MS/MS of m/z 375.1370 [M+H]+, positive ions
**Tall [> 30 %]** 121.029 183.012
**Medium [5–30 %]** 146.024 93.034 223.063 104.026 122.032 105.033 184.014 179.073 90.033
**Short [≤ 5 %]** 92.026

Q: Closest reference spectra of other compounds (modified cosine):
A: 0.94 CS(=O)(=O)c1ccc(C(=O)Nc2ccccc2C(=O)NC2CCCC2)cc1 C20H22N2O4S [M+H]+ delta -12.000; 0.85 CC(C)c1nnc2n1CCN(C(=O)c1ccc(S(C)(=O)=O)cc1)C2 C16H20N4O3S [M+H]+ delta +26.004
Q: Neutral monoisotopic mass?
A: 374.1300
Q: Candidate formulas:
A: C19H22N2O4S (-0.8 ppm), C15H29F2O2PS2 (-4.7 ppm), C15H28ClFO5S (-8.8 ppm); 116 CHNOPSFCl formulas within 10 ppm
Q: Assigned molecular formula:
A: C19H22N2O4S
Q: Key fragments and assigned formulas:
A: 223.063 C14H9NO2+, 183.012 C8H7O3S+, 146.024 C8H4NO2+
Q: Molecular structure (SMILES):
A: CC(C)CNC(=O)c1ccccc1NC(=O)c1ccc(S(C)(=O)=O)cc1
Q: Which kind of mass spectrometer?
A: Bruker timsTOF Pro 2
Q: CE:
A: 60 eV
Q: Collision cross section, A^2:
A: 198.4
